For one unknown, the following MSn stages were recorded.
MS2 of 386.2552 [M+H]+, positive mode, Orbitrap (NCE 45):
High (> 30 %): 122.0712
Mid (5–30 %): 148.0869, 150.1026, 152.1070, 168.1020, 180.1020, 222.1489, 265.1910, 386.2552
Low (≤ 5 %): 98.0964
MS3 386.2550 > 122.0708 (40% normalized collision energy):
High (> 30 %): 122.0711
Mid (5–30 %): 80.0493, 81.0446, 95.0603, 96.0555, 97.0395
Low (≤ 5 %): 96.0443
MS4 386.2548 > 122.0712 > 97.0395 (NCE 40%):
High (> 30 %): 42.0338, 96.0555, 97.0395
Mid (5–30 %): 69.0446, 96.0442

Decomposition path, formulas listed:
C21H32N5O2+ -(C15H24N2O2)-> C6H8N3+
Question: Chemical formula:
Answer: C21H31N5O2
Question: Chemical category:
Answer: Organoheterocyclic compounds > Diazinanes > Piperazines
Question: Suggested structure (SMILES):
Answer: O=C1CC2(CCCC2)CC(=O)N1CCCCN1CCN(c2ncccn2)CC1
Question: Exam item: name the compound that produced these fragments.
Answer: buspirone
